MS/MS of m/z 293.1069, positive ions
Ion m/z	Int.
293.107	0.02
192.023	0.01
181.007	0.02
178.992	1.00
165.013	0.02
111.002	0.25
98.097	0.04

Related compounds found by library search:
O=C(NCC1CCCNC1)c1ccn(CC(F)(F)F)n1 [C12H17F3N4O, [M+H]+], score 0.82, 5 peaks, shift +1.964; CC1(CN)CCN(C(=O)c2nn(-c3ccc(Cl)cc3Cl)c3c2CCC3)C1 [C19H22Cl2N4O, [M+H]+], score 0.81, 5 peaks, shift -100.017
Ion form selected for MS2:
[M+H]+
Elemental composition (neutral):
C13H16N4O2S
What's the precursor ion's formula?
C13H17N4O2S+
Assign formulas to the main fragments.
178.992 C7H3N2O2S+; 98.097 C6H12N+
Compound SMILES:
O=C(NCC1CCCNC1)c1cnc2sccn2c1=O
Instrument:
Bruker timsTOF Pro 2
CE:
40 eV
Collision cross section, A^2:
168.2
